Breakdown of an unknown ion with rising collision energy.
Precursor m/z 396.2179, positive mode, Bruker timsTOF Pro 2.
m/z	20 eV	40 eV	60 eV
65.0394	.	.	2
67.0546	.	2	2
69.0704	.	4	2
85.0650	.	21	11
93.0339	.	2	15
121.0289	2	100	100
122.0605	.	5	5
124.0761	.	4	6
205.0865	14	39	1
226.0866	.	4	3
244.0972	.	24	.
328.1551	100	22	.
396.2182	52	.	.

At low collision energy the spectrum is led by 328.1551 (C19H22NO4+); at high energy, 121.0289 (C7H5O2+) takes over.
What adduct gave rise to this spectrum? [M+H]+. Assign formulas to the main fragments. 328.1551 C19H22NO4+, 244.0972 C14H14NO3+, 205.0865 C12H13O3+, 121.0289 C7H5O2+, 93.0339 C6H5O+, 85.0650 C5H9O+. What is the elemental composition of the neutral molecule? C24H29NO4. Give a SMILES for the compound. COc1ccc(N(C(=O)c2ccc(OCC3CCCO3)cc2)C(C)C2CC2)cc1.
